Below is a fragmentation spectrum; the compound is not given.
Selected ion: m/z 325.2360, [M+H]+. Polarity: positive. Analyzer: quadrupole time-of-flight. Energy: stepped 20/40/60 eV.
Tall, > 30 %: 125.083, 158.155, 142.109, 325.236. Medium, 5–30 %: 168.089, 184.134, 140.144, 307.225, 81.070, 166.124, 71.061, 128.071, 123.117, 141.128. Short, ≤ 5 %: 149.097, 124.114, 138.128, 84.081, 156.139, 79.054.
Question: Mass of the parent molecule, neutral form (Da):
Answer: 324.2274
Question: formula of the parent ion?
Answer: C15H29N6O2+
Question: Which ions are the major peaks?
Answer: 307.225 C15H27N6O+; 184.134 C10H18NO2+; 168.089 C6H10N5O+; 158.155 C9H20NO+; 142.109 C5H12N5+; 140.144 C9H18N+; 125.083 C5H9N4+; 81.070 C6H9+
Question: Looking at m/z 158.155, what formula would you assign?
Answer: C9H20NO+
Question: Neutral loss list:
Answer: H2O (water) to 307.225
Question: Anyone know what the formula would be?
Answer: C15H28N6O2
Question: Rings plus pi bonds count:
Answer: 5
Question: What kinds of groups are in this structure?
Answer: alcohol, aniline nitrogen, urea, pyrrolidine
Question: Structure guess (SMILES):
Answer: CC(C)CC1(CO)CCCN1C(=O)NCc1nnc(N(C)C)[nH]1
